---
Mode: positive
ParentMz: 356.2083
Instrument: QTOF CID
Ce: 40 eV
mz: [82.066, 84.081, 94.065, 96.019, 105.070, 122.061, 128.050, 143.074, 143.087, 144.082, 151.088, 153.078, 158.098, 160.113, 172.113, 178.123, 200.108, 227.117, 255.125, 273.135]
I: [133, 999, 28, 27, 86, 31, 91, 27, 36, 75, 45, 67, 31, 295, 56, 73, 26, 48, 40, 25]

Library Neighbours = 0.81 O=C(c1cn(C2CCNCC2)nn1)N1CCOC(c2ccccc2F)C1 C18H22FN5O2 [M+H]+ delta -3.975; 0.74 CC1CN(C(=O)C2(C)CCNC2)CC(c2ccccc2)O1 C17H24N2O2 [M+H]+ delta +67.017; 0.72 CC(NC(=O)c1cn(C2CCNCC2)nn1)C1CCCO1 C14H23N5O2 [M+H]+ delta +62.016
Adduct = [M+H]+
Candidate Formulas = C19H25N5O2 (+0.6 ppm), C19H33NOS2 (+1.9 ppm), C14H28F3N5S (-2.0 ppm), C18H29NO6 (+4.3 ppm), C14H23F2N9 (-9.6 ppm); 32 CHNOPSFCl formulas within 10 ppm
Formula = C19H25N5O2
Rdbe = 10
Smiles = C(=O)(c1cn(C2CCNCC2)nn1)N1CC(C)OC(c2ccccc2)C1
